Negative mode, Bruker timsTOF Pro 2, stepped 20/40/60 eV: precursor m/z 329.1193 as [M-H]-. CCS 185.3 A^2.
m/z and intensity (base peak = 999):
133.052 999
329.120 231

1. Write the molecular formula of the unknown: C15H18N6OS
2. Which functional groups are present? urea, pyridine, thiazole
3. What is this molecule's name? 1-[2-(4-methyl-1,3-thiazol-2-yl)butan-2-yl]-3-{[1,2,4]triazolo[4,3-a]pyridin-3-yl}urea
4. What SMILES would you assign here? CCC(C)(NC(=O)Nc1nnc2ccccn12)c1nc(C)cs1
